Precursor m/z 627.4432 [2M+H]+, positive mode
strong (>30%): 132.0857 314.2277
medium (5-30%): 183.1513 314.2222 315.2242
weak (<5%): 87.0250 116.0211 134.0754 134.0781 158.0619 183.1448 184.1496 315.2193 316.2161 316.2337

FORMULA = C16H31N3OS
SMILES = CC1CCSCCN1C(=O)NC1CCC(CN(C)C)CC1
INSTRUMENT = Bruker timsTOF Pro 2
COLLISION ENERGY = 40 eV
CCS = 260.6
